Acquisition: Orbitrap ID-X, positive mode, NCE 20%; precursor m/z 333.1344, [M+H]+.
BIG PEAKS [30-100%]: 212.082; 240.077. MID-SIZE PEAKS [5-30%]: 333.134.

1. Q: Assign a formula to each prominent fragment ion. 240.077 C13H10N3O2+; 212.082 C12H10N3O+
2. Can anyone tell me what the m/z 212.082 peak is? C12H10N3O+
3. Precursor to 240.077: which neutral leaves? C6H7N
4. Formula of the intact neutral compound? C19H16N4O2
5. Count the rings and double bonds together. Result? 14
6. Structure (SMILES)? Cc1ccc2ncc3c(=O)n(CC(=O)Nc4ccccc4)[nH]c3c2c1
7. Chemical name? 2-{8-METHYL-3-OXO-2H,3H,5H-PYRAZOLO[4,3-C]QUINOLIN-2-YL}-N-PHENYLACETAMIDE
